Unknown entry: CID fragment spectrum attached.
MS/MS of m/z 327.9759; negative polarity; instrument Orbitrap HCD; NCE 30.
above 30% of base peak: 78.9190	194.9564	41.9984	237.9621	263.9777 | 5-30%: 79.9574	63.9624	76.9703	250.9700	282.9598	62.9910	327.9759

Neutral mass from [M-H]-: 327.9759 + 1.0073 = 328.9832 Da.
Allowing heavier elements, C11H12BrN3O2S fits at -0.6 ppm (RDBE 7).
Reading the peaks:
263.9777 C10H7BrN3O-, loss of CH4OS
237.9621 C8H5BrN3O-, loss of C3H6OS
194.9564 C7H4BrN2-, loss of C4H7NO2S
78.9190 Br-, loss of C11H11N3O2S; bromide
62.9910 CH3OS-, loss of C10H8BrN3O
41.9984 CNO-, loss of C10H11BrN2OS; cyanate
Best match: 3-bromo-N-(2-methanesulfinylethyl)pyrazolo[1,5-a]pyridine-6-carboxamide (C11H12BrN3O2S), SMILES C[S+]([O-])CCNC(=O)c1ccc2c(Br)cnn2c1
